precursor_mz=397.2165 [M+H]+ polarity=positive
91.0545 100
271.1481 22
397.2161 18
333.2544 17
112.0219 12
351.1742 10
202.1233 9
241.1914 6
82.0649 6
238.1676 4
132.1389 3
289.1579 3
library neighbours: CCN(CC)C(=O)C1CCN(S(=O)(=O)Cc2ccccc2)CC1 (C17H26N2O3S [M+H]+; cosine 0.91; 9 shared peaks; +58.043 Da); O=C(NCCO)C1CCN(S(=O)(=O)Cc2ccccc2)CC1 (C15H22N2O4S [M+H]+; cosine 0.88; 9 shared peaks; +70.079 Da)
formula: C20H32N2O4S
fragments: 271.1481 C13H23N2O2S+, 112.0219 C5H6NS+, 91.0545 C7H7+
diagnostic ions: 91.0545 = benzyl/tropylium
smiles: CCOCC(NC(=O)C1CCN(S(=O)(=O)Cc2ccccc2)CC1)C(C)C
name: N-(1-ethoxy-3-methylbutan-2-yl)-1-phenylmethanesulfonylpiperidine-4-carboxamide
instrument: Bruker timsTOF Pro 2
collision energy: 20/40/60 eV combined
ccs: 189.1
